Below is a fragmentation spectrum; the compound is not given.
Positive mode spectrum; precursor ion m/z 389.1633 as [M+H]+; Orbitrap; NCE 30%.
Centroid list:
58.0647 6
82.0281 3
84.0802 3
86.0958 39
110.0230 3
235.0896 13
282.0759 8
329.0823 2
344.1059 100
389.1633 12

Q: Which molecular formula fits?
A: C19H24N4O3S
Q: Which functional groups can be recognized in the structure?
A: amide, methoxy, tertiary amine, benzene ring, thiazole
Q: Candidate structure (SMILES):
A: COc1ccc(C)c2sc(N(CCCN(C)C)C(=O)c3cc(C)no3)nc12
